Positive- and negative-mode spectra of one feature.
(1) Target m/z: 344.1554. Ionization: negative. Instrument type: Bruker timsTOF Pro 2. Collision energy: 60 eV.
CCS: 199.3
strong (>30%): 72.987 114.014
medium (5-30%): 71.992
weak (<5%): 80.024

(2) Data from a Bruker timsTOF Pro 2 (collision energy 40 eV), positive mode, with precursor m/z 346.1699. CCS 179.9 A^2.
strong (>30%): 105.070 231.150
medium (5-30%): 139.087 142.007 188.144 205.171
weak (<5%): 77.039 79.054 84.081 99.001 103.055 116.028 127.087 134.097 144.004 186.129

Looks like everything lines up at 345.1627 from 344.1554 as [M-H]-; 345.1626 from 346.1699 as [M+H]+ neutral.
1. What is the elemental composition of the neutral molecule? C17H23N5OS
2. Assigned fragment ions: from the [M+H]+ precursor, 231.150 C14H19N2O+; 188.144 C13H18N+; 142.007 C4H4N3OS+; 139.087 C7H11N2O+; 105.070 C8H9+
3. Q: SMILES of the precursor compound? Cc1nnc(NC(=O)NC2CCN(CCc3ccccc3)CC2)s1
